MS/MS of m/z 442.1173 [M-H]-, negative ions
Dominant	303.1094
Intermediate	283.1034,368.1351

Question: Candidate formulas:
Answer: C21H22FN5OS2 (-0.9 ppm), C12H28ClF2N5O4S2 (+1.5 ppm), C16H27Cl2N3O7 (+4.4 ppm), C12H23ClFN9O4S (-4.6 ppm); 124 CHNOPSFCl formulas within 5 ppm
Question: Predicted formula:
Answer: C21H22FN5OS2
Question: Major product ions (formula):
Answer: 303.1094 C15H16FN4S-
Question: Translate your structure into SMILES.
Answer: O=C(CSc1cc(N2CCN(c3ccccc3F)CC2)ncn1)NCc1cccs1
Question: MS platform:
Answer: Orbitrap ID-X
Question: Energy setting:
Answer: 30% (normalized)
